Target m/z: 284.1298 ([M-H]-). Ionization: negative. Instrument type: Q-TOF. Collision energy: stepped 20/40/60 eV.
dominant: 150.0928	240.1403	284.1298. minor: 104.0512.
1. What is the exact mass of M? 285.1365
2. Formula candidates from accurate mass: C14H20FNO4 (-2.0 ppm), C17H19NO3 (+2.0 ppm), C15H16FN5 (-6.7 ppm); 24 CHNOPSFCl formulas within 10 ppm
3. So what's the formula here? C17H19NO3
4. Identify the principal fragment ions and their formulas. 240.1403 C16H18NO-; 150.0928 C9H12NO-
5. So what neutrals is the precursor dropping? CO2 (carbon dioxide) to 240.1403
6. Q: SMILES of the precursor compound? c1c(CNC(=O)C2C3C4CCC(C4)C23)cccc1C(=O)O
